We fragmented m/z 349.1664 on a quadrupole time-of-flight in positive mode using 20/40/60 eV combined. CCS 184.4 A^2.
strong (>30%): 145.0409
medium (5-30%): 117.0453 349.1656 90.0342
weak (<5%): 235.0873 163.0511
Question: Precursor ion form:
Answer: [M+H]+
Question: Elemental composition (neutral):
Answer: C20H20N4O2
Question: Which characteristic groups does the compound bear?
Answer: amide, lactam, benzene ring, pyrazole
Question: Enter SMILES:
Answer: N1(Cc2ccccc2)CCC(N(C)C(=O)c2cccc3cn[nH]c23)C1=O
